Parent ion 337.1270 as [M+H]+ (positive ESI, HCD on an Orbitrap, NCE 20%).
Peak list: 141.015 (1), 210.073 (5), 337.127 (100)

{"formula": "C16H15F3N4O", "name": "4-[4-(2,6-difluorobenzoyl)piperazin-1-yl]-5-fluoro-6-methylpyrimidine", "smiles": "Cc1ncnc(N2CCN(C(=O)c3c(F)cccc3F)CC2)c1F"}
